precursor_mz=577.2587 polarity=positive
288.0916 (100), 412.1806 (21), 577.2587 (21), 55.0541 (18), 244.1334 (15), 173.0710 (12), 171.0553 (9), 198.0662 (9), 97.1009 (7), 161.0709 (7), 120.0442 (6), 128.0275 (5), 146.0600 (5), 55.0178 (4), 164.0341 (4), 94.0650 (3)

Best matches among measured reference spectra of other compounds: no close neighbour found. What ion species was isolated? [M+H]+. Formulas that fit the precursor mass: C24H43F3N2O6S2 (-0.1 ppm), C30H36N6O4S (-0.8 ppm), C26H38F6O7 (-1.3 ppm), C22H44Cl2FN6O4P (-1.5 ppm), C38H32N4O2 (-1.9 ppm); 245 CHNOPSFCl formulas within 5 ppm. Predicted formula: C30H36N6O4S. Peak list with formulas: 288.0916 C13H14N5OS+; 244.1334 C15H18NO2+; 55.0541 C4H7+. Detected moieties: ester, amide, thioether, benzene ring, long alkyl chain. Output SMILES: O=c1c2ccccc2c(Cc2nnc(SCCCCCCCC(=O)Nc3cccc(C(=O)OCC)c3)n2C)nn1C. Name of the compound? IL-15-IN-1. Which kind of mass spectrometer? Orbitrap ID-X. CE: merged NCE 20/45/60.
